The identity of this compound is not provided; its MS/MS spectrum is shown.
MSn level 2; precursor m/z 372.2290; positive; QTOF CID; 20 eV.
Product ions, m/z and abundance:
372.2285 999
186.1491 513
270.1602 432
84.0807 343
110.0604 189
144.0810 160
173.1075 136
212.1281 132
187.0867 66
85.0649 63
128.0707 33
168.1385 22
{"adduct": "[M+H]+", "formula": "C21H29N3O3", "smiles": "O=C(NCCc1c[nH]c2ccccc12)N1CCC(OCC2CCCO2)CC1"}
